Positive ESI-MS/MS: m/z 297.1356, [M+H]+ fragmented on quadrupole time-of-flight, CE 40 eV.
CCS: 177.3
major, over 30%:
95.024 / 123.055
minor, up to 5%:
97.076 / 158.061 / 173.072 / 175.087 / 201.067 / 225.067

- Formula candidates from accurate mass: C16H16N4O2 (+3.4 ppm), C13H20ClF3N2 (+5.4 ppm), C8H20N6O4S (+5.6 ppm), C11H17ClN8 (+6.3 ppm); 29 CHNOPSFCl formulas within 10 ppm
- Give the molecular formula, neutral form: C16H16N4O2
- Translate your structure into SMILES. CCn1cc(C(=O)Nc2ccc(C)c(-c3ncco3)c2)cn1
